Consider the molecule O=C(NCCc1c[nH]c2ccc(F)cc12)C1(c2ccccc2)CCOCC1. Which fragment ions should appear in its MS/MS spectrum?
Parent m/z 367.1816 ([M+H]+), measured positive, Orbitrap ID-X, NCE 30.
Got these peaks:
m/z	91.054	105.070	117.070	131.085	143.085	161.096	162.071	367.183
Rel. Int.	0.078	0.040	0.089	0.058	0.157	1.000	0.179	0.024
ann	C7H7+	C8H9+	C9H9+	C10H11+	C11H11+	C11H13O+	C10H9FN+	C22H24FN2O2+
